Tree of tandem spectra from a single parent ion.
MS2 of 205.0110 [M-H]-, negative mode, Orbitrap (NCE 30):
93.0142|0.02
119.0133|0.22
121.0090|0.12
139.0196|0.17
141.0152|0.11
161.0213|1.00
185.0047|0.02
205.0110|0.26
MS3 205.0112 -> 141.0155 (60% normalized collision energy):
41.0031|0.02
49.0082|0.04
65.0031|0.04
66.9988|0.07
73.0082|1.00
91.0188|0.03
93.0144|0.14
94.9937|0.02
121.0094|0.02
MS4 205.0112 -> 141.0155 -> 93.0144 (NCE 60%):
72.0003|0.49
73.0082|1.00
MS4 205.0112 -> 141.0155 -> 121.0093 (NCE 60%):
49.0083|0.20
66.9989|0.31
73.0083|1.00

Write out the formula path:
C8H4F3O3- -(CHFO2)-> C7H3F2O- -(CHFO)-> C6H2F-
C8H4F3O3- -(CHFO2)-> C7H3F2O- -(FH)-> C7H2FO-
formula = C8H5F3O3
smiles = O=C(O)c1ccc(C(F)(F)F)c(O)c1
